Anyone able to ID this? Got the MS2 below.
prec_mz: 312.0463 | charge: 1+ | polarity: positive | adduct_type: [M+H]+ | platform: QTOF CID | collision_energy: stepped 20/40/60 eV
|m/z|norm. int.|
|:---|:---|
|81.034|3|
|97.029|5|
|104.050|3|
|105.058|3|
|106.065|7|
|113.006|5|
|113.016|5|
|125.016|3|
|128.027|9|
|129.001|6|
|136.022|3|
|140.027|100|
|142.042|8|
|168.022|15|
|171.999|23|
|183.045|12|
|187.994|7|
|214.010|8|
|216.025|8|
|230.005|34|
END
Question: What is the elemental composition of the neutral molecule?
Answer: C14H14ClNO3S
Question: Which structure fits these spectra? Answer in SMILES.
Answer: Cc1cc(Cl)ccc1NC(=O)CS(=O)c1ccoc1C
